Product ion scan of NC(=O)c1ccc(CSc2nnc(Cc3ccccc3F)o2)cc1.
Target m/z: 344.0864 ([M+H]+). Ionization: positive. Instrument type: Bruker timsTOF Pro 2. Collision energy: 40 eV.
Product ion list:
77.039 / 30
79.054 / 22
90.047 / 22
105.034 / 27
106.066 / 999
118.042 / 48
121.011 / 56
134.061 / 468
149.006 / 311
294.080 / 26
CCS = 172.6
